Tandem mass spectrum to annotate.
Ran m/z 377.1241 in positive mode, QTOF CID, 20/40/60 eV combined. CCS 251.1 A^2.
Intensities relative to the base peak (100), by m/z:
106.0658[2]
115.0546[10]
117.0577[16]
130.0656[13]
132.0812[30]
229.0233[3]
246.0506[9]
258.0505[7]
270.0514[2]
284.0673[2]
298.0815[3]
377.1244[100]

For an [M+H]+ ion, the uncharged species has mass 377.1241 - 1.0073 = 376.1168 Da.
131 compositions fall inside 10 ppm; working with C21H17FN4S (+2.7 ppm; RDBE 15).
Explained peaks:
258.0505 C13H9FN3S+, loss of C8H9N
246.0506 C12H9FN3S+, loss of C9H9N
132.0812 C9H10N+, loss of C12H8FN3S
130.0656 C9H8N+, loss of C12H10FN3S
115.0546 C9H7+, loss of C12H11FN4S
Here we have 3-{1-[5-(4-fluorophenyl)thieno[2,3-d]pyrimidin-4-yl]pyrrolidin-2-yl}pyridine, C21H17FN4S, whose SMILES is Fc1ccc(-c2csc3ncnc(N4CCCC4c4cccnc4)c23)cc1.
